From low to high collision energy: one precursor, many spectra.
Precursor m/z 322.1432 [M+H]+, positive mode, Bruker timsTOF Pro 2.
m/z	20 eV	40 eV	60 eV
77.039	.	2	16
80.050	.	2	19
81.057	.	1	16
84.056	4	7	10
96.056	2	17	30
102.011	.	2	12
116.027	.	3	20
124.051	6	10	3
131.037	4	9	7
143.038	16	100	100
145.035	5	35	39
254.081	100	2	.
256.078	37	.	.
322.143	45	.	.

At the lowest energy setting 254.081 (C10H13ClN5O+) is the base peak; at the highest, 143.038 (C6H8ClN2+) is.
1. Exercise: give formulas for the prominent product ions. 254.081 C10H13ClN5O+; 143.038 C6H8ClN2+; 96.056 C4H6N3+; 84.056 C3H6N3+; 80.050 C5H6N+
2. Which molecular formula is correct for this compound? C15H20ClN5O
3. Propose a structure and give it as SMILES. Cc1nn(CC(=O)Nc2ccnn2C(C)C2CC2)c(C)c1Cl
